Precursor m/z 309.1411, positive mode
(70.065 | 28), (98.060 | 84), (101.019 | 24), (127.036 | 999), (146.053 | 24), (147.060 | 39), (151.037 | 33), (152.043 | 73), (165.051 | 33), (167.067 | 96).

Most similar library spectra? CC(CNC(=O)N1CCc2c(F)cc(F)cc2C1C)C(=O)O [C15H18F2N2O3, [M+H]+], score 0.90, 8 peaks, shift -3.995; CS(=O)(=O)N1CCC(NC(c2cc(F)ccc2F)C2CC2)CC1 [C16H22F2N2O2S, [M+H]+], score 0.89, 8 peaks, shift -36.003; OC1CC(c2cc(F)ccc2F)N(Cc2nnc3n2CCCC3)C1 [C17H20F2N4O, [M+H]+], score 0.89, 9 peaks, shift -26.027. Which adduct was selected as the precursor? [M+H]+. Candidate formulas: C16H18F2N2O2 (+0.6 ppm), C18H22ClFO (-1.6 ppm), C9H15F3N8O (+5.6 ppm), C14H17F5N2 (+8.5 ppm), C12H14F2N8 (+9.3 ppm); 34 CHNOPSFCl formulas within 10 ppm. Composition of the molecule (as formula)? C16H18F2N2O2. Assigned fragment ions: 167.067 C10H9F2+, 127.036 C7H5F2+, 98.060 C5H8NO+. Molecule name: (2R)-N-[(1R)-5,7-difluoro-1,2,3,4-tetrahydronaphthalen-1-yl]-6-oxopiperidine-2-carboxamide. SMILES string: O=C1CCCC(C(=O)NC2CCCc3c(F)cc(F)cc32)N1. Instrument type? Bruker timsTOF Pro 2. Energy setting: 60 eV. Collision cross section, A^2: 178.8.
